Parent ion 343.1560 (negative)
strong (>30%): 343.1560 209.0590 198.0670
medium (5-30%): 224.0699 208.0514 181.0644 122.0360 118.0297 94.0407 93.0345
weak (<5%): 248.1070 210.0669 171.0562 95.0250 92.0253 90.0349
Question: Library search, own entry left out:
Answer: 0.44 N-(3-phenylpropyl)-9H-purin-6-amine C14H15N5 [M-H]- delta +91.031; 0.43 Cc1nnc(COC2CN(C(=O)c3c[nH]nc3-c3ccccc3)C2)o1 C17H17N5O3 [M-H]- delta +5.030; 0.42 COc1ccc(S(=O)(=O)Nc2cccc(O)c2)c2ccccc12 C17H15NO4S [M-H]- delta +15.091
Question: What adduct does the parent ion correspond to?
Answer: [M-H]-
Question: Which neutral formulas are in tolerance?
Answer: C11H18F2N10O (-0.1 ppm), C13H21F5N4O (-0.8 ppm), C21H20N4O (-1.3 ppm), C11H29N4O4PS (-4.2 ppm); 27 CHNOPSFCl formulas within 5 ppm
Question: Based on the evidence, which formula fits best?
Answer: C21H20N4O
Question: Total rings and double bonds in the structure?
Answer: 14
Question: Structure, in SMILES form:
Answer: CCc1cccc(C)c1Nc1c(-c2ccccc2O)nc2cnccn12
Question: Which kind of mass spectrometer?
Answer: Orbitrap ID-X, MSn scans merged into one pseudo-MS2
Question: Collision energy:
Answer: merged NCE 20/40/45/60
